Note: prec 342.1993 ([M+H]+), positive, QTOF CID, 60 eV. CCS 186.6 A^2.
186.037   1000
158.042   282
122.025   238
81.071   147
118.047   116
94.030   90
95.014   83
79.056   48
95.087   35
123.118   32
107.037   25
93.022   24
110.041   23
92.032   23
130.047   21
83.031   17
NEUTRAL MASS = 341.1915
FORMULA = C17H25F2N3O2
SMILES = CC1(C)CC(NC(=O)c2ccc(OCC(F)F)nc2)CC(C)(C)N1
NAME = 6-(2,2-difluoroethoxy)-N-(2,2,6,6-tetramethylpiperidin-4-yl)pyridine-3-carboxamide
